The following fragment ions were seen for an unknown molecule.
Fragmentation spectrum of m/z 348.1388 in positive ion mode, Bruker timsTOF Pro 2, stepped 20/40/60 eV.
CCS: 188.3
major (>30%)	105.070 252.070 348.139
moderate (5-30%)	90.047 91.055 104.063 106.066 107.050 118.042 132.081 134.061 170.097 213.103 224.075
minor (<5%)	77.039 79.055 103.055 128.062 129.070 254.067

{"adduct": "[M+H]+", "formula": "C17H21N3O3S", "smiles": "Cc1cc(C)n(Cc2ccc(C(=O)NC3CCS(=O)(=O)C3)cc2)n1"}
